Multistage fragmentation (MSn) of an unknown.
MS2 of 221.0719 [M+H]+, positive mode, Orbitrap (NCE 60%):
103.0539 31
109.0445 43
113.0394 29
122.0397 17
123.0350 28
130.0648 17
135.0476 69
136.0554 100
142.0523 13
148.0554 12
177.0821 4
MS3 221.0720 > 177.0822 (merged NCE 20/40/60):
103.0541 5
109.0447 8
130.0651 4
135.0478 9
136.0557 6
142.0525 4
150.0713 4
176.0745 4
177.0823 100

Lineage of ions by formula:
C11H10FN2O2+ -(CO2)-> C10H10FN2+
1. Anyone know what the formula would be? C11H9FN2O2
2. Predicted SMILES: Cc1c(C(=O)O)cnn1-c1ccccc1F
